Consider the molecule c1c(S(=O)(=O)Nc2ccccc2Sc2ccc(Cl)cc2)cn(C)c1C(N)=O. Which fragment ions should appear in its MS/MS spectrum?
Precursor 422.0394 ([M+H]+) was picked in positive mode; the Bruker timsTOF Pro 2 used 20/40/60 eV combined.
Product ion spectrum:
mz|int %
78.0340|7
123.0556|3
124.0213|3
139.0508|35
167.0736|12
187.0180|46
199.0457|11
200.0535|26
202.0460|3
203.0496|6
219.9983|5
234.0146|6
235.0225|100
Collision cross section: 190.2
